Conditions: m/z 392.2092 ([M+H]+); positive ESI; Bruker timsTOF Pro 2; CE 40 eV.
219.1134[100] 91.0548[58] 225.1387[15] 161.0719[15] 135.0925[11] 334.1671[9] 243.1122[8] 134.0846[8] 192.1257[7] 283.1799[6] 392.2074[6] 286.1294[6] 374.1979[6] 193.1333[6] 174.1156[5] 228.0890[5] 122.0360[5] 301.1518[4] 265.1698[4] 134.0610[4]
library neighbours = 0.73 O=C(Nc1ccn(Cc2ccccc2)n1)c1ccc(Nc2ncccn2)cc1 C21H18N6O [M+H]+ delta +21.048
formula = C22H25N5O2
diagnostic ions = 91.0548 = benzyl/tropylium
rdbe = 13
smiles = CC1CN(c2ccc(C(=O)Nc3ccnn3Cc3ccccc3)cn2)CC(C)O1
